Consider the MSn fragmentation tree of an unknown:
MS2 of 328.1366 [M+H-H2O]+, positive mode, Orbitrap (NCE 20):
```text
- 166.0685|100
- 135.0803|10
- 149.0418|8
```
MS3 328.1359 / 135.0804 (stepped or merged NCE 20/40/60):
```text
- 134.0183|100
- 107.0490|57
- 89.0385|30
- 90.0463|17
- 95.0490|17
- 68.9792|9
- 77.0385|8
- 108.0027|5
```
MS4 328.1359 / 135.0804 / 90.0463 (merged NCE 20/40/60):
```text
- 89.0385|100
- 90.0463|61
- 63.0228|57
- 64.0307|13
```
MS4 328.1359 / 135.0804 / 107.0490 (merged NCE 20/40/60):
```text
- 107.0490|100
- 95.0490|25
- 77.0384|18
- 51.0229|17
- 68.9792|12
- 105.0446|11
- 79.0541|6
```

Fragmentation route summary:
C19H22NO2S+, minus C10H11NOS gives C9H11O+, minus C2H5O gives C7H6+
C19H22NO2S+, minus C10H11NOS gives C9H11O+, minus C2H4 gives C7H7O+
- What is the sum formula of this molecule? C19H23NO3S
- Structure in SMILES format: CCOc1ccc(CC(=O)NCC(O)(c2cccs2)C2CC2)cc1
